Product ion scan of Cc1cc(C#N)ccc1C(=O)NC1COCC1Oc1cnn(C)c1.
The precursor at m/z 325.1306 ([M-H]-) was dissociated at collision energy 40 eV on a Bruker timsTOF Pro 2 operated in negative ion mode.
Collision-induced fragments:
**Big peaks [30-100%]** 97.041 [C4H5N2O-],116.051 [C8H6N-]
**Mid-size peaks [5-30%]** 227.083 [C13H11N2O2-]
**Small peaks [0-5%]** 197.071 [C12H9N2O-],209.071 [C13H9N2O-]
